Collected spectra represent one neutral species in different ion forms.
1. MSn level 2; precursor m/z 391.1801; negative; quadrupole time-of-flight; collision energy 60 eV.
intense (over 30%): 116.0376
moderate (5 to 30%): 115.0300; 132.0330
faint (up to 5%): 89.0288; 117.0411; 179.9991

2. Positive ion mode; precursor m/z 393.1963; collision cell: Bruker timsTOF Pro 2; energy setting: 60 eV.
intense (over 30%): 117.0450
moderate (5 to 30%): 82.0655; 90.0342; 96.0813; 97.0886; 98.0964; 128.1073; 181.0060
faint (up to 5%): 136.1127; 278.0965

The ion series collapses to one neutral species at 392.1874 from 391.1801 as [M-H]-, 392.1890 from 393.1963 as [M+H]+.
Q: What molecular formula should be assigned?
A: C19H28N4O3S
Q: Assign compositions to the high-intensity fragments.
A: from the [M+H]+ precursor, 128.1073 C7H14NO+, 117.0450 C7H5N2+, 97.0886 C6H11N+, 96.0813 C6H10N+, 90.0342 C6H4N+
Q: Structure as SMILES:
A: Cc1ncc(S(=O)(=O)N2CCC(CN3CC(C)OC(C)C3)CC2)cc1C#N
Q: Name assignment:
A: 5-({4-[(2,6-dimethylmorpholin-4-yl)methyl]piperidin-1-yl}sulfonyl)-2-methylpyridine-3-carbonitrile
